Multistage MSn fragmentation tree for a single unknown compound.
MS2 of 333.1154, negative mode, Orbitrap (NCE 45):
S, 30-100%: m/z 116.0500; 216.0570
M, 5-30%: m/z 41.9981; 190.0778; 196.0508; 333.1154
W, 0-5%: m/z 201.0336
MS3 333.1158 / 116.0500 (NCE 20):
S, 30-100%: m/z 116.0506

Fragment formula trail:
C19H14FN4O-, minus C11H8FN3O gives C8H6N-
Adduct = [M-H]-
Formula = C19H15FN4O
Smiles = Cc1c(C#N)cccc1C(=O)Nc1ccc(-n2ccnc2C)c(F)c1
